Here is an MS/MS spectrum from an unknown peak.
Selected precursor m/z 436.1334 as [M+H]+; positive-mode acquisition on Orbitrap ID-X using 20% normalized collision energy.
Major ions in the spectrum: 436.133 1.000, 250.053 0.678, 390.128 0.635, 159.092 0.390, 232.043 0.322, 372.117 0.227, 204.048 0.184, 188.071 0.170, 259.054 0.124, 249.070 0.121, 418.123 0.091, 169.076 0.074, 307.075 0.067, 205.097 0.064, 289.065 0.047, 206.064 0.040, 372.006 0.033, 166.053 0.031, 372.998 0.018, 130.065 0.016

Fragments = 390.128 C22H20N3O2S+; 372.117 C22H18N3OS+; 259.054 C13H11N2O2S+; 249.070 C12H13N2O2S+; 232.043 C12H10NO2S+; 204.048 C11H10NOS+; 188.071 C11H10NO2+; 159.092 C10H11N2+
Formula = C23H21N3O4S
Groups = carboxylic acid, amide, methoxy, benzene ring, indole, thiazole
Smiles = COc1cccc(-c2nc(CC(=O)NC(Cc3c[nH]c4ccccc34)C(=O)O)cs2)c1
